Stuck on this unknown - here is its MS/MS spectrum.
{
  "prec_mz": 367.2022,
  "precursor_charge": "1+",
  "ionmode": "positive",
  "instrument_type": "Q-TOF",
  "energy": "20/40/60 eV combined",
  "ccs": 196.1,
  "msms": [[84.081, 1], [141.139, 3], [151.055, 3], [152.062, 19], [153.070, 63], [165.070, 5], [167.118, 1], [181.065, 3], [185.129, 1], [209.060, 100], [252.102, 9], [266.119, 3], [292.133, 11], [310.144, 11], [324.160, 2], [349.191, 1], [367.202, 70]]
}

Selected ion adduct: [M+H]+
Formula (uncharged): C22H26N2O3
2D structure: Cc1c(C(=O)N2CCN(CC(C)O)C(C)C2)oc2c1ccc1ccccc12
